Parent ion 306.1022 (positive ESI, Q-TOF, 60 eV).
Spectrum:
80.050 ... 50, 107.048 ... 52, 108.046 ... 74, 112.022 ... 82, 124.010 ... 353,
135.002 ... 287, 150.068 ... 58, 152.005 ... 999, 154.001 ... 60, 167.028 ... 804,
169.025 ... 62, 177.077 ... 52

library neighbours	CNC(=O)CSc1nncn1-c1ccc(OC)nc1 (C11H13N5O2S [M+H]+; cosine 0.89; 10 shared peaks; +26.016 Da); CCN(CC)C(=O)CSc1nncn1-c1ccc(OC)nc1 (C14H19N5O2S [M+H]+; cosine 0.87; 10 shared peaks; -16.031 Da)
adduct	[M+H]+
neutral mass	305.0946
formula	C13H15N5O2S
smiles	COc1ccc(-n2cnnc2SCC(=O)NC2CC2)cn1
